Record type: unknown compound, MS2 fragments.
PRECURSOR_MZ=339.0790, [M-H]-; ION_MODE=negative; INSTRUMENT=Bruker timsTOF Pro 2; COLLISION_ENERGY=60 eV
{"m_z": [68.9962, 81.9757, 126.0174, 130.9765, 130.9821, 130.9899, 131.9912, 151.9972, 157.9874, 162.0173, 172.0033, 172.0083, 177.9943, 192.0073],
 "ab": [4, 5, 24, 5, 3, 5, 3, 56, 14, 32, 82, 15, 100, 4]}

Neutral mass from [M-H]-: 339.0790 + 1.0073 = 340.0863 Da.
Of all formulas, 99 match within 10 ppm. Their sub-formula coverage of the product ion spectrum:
C11H13FN8O2S -1.0 ppm, 97%
C16H15F3N2OS +1.6 ppm, 100%
C13H14ClFN6O2 +3.5 ppm, 99%
C10H20N4O5S2 -3.6 ppm, 96%
C12H14FN6O3P +4.0 ppm, 97%
Candidates C16H15F3N2OS and C13H14ClFN6O2 explain the spectrum equally; C16H15F3N2OS is correct (+1.6 ppm, RDBE 9).
Sub-formulas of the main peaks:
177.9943 C6H3F3NS-, loss of C10H11NO
172.0033 C7H4F2NS-, loss of C9H10FNO
157.9874 C6H2F2NS-, loss of C10H12FNO
151.9972 C7H3FNS-, loss of C9H11F2NO
131.9912 C7H2NS-, loss of C9H12F3NO
81.9757 C3NS-, loss of C13H14F3NO
68.9962 CF3-, loss of C15H14N2OS
Putative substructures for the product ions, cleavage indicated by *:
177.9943 *Sc1ccc(C(F)(F)F)cn1
68.9962 *C(F)(F)F
The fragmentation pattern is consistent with O=C(CSc1ccc(C(F)(F)F)cn1)NCCc1ccccc1, formula C16H15F3N2OS.
